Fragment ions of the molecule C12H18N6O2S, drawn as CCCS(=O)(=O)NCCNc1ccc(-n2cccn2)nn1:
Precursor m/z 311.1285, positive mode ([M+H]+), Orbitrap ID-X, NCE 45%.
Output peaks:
m/e,height [%],ion
188.093,100.0,C9H10N5+
174.077,18.8,C8H8N5+
162.077,17.9,C7H8N5+
44.049,9.3,C2H6N+
175.085,9.2,C8H9N5+
311.129,8.8,C12H19N6O2S+
120.055,5.2,C6H6N3+
161.082,3.8,
